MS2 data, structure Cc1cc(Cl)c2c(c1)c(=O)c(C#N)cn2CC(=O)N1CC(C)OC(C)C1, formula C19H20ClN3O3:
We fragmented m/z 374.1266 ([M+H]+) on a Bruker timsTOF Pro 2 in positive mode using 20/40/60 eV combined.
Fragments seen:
Mass:
70.0659,84.0818,85.0892,86.0606,86.0969,94.0657,96.0814,110.0971,114.0919,128.1075,156.1025,374.1277
Relative intensity:
0.084,0.040,0.022,0.029,0.022,0.021,0.051,0.113,0.187,1.000,0.376,0.704
label:
C4H8N+,C5H10N+,C5H11N+,C4H8NO+,C5H12N+,C6H8N+,C6H10N+,C7H12N+,C6H12NO+,C7H14NO+,C8H14NO2+,C19H21ClN3O3+
